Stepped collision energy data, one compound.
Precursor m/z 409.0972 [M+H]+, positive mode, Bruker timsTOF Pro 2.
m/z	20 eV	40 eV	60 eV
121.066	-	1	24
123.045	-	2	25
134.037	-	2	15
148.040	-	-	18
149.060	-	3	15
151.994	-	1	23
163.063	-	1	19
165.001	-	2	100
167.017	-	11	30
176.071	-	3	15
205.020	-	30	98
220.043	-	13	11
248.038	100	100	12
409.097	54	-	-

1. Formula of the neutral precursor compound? C20H16N4O4S
2. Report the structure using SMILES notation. c1c(NC(=O)c2csc(-c3cccc(OC)c3OC)n2)cccc1-c1nnco1
